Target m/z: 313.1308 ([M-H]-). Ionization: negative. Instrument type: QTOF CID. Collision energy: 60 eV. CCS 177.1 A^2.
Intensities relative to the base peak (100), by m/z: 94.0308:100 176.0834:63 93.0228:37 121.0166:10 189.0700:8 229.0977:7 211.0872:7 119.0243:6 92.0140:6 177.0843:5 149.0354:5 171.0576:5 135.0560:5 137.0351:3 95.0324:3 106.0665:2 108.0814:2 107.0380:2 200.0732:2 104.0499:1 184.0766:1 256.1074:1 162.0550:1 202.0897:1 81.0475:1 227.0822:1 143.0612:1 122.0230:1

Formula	C16H18N4O3
Groups	amide, phenol, pyridine, pyrrolidine
Smiles	Cc1noc(C23CCCC2CN(C(=O)c2cccnc2O)C3)n1
